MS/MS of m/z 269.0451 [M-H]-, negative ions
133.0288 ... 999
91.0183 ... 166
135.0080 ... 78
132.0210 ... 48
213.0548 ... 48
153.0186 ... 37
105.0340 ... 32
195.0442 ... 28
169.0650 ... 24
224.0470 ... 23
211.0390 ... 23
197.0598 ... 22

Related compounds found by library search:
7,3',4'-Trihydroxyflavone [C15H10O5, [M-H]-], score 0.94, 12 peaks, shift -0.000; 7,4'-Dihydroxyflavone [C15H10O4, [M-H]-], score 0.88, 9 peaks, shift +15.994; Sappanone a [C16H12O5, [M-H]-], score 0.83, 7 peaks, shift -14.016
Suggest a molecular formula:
C15H10O5
Major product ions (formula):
213.0548 C13H9O3-; 135.0080 C7H3O3-; 133.0288 C8H5O2-; 132.0210 C8H4O2-; 91.0183 C6H3O-
Pathway, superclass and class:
Shikimates and Phenylpropanoids; Flavonoids
What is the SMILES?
O=C1C(=Cc2ccc(O)c(O)c2)Oc2cc(O)ccc21
Compound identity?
Sulfuretin
Biological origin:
Toxicodendron vernicifluum, Dalbergia odorifera, Astragalus microcephalus and others
Instrument:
Orbitrap ID-X
CE:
60% (normalized)
